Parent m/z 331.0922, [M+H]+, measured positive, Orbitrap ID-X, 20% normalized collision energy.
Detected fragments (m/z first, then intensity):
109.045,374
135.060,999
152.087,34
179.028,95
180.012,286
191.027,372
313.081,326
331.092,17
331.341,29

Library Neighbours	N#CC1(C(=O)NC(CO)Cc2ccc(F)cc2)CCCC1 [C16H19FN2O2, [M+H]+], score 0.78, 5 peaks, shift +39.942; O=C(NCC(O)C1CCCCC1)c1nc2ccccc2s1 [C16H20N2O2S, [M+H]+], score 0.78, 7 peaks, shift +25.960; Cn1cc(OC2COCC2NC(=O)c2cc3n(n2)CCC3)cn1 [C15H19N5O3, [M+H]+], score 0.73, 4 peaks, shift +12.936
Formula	C17H15FN2O2S
Precursor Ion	C17H16FN2O2S+
Fragments	313.081 C17H14FN2OS+; 191.027 C9H7N2OS+; 179.028 C8H7N2OS+; 135.060 C9H8F+; 109.045 C7H6F+
Neutral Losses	H2O (water) to 313.081
Diagnostic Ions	109.045 = fluorobenzyl
Rdbe	11
Groups	amide; alcohol; benzene ring; aryl fluoride
Smiles	O=C(NCC(CO)c1ccc(F)cc1)c1nsc2ccccc12
